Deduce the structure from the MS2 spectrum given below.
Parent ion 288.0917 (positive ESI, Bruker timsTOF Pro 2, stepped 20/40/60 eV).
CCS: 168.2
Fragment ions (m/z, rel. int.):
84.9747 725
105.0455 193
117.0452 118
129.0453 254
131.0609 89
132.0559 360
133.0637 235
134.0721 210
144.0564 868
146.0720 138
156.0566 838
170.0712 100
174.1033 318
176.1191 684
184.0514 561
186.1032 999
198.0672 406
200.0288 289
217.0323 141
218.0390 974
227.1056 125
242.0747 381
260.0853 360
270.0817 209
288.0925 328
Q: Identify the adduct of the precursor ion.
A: [M+H]+
Q: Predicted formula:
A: C13H13N5OS
Q: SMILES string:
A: C(C)CNc1ccc(C#N)cc1NC(=O)c1csnn1
